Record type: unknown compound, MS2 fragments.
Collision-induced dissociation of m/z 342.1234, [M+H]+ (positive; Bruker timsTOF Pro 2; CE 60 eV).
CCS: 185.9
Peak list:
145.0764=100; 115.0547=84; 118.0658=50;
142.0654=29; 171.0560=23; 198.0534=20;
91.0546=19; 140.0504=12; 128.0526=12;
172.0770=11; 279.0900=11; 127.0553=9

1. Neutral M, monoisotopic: 341.1164
2. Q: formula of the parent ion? C21H16N3O2+
3. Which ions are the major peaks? 172.0770 C11H10NO+; 171.0560 C10H7N2O+; 145.0764 C9H9N2+; 142.0654 C10H8N+; 140.0504 C10H6N+
4. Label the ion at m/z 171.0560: C10H7N2O+
5. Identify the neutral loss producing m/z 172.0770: C10H6N2O
6. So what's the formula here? C21H15N3O2
7. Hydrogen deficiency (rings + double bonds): 16
8. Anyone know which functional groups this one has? amide, benzene ring, pyridine
9. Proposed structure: c1cc(-c2ccccc2)[nH]c(=O)c1C(=O)Nc1cnc2ccccc2c1
10. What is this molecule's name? 2-oxo-6-phenyl-N-(quinolin-3-yl)-1,2-dihydropyridine-3-carboxamide
